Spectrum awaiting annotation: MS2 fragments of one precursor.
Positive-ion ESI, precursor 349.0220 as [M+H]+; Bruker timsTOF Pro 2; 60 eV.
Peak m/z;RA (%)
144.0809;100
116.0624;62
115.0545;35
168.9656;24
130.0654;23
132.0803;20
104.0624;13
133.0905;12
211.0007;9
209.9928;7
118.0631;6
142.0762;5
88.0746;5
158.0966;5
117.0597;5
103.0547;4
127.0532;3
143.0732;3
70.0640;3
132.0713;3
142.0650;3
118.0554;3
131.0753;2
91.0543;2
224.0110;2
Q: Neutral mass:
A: 348.0143
Q: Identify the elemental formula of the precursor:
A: C12H18BrN2O3S+
Q: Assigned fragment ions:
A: 211.0007 C9H10BrN+, 209.9928 C9H9BrN+, 168.9656 C7H6Br+, 144.0809 C10H10N+, 142.0762 C11H10+, 116.0624 C9H8+, 115.0545 C9H7+, 104.0624 C8H8+
Q: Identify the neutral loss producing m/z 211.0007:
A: C3H8NO3S
Q: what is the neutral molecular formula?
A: C12H17BrN2O3S
Q: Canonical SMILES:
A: CNS(=O)(=O)N1CCOC(c2ccc(Br)cc2)C1C
